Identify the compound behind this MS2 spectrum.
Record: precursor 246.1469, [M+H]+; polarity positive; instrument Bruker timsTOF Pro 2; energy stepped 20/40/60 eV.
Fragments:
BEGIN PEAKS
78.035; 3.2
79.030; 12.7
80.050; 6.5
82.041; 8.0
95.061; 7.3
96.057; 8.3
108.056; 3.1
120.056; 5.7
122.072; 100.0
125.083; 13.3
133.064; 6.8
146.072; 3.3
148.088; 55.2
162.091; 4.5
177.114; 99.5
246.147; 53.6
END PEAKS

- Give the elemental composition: C11H15N7
- Resolved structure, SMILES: c1cnc(N2CCN(Cc3nc[nH]n3)CC2)nc1
